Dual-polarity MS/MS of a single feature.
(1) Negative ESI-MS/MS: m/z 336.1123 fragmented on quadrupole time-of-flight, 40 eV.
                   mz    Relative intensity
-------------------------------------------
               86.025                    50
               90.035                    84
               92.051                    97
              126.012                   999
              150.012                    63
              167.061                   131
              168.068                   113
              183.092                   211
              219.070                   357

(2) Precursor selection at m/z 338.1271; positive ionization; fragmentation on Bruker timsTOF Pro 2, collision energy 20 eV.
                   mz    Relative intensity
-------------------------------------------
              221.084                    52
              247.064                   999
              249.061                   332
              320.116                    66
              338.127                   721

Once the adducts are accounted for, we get 337.1196 from 336.1123 as [M-H]-; 337.1198 from 338.1271 as [M+H]+.
formula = C16H20ClN3O3
fragments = from the [M+H]+ precursor, 320.116 C16H19ClN3O2+, 247.064 C13H12ClN2O+, 221.084 C12H14ClN2+
smiles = CC(C)c1c(C(=O)NC(CO)CO)cnn1-c1ccccc1Cl
name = 1-(2-chlorophenyl)-N-(1,3-dihydroxypropan-2-yl)-5-(propan-2-yl)-1H-pyrazole-4-carboxamide
